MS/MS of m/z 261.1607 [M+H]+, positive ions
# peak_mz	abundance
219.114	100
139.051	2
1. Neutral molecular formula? C15H20N2O2
2. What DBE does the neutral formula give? 7
3. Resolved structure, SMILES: O(c1ccc(C(=O)NC2CC=CCC2)cn1)C(C)C
4. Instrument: Bruker timsTOF Pro 2
5. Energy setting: 20 eV
6. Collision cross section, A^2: 169.9
